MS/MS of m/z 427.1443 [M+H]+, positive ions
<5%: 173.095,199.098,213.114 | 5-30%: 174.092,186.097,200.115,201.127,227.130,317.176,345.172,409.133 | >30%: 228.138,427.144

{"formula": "C21H22N4O4S", "precursor_ion": "C21H23N4O4S+", "fragments": "409.133 C21H21N4O3S+, 227.130 C13H15N4+, 199.098 C11H11N4+", "smiles": "Cc1ccc(C(=O)O)cc1S(=O)(=O)Nc1cccc(-c2nnc3n2CCCCC3)c1", "instrument": "Bruker timsTOF Pro 2", "collision_energy": "20/40/60 eV combined", "ccs": "196.0"}
